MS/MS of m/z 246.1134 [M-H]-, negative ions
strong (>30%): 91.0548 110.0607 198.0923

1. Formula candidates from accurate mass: C12H19F2NS (+0.2 ppm), C14H17NO3 (-0.7 ppm), C9H18ClN5O (+2.8 ppm), C9H17F4NO2 (+4.6 ppm); 6 CHNOPSFCl formulas within 5 ppm
2. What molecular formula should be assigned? C14H17NO3
3. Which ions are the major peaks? 198.0923 C13H12NO-, 110.0607 C6H8NO-, 91.0548 C7H7-
4. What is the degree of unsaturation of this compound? 7
5. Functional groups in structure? carboxylic acid, amide, benzene ring, piperidine
6. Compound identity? 1-(2-METHYLBENZOYL)PIPERIDINE-2-CARBOXYLIC ACID
7. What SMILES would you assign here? Cc1ccccc1C(=O)N1CCCCC1C(=O)O
8. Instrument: Orbitrap ID-X
9. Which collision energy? NCE 60%
